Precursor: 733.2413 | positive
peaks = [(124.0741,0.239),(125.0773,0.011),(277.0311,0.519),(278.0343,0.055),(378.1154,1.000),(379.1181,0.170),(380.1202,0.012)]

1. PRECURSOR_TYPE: [2M+Na]+
2. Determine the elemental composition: C15H16F3N5O2
3. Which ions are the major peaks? 277.0311 C10H5F3N4NaO+
4. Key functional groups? alcohol, urea, pyridine, pyrrolidine, pyrazole, trifluoromethyl
5. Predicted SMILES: O=C(Nc1ccn(-c2ncccc2C(F)(F)F)n1)N1CCCC1CO
6. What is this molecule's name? (2S)-2-(hydroxymethyl)-N-{1-[3-(trifluoromethyl)pyridin-2-yl]-1H-pyrazol-3-yl}pyrrolidine-1-carboxamide
7. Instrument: Bruker timsTOF Pro 2
8. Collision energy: 60 eV
9. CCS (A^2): 248.7
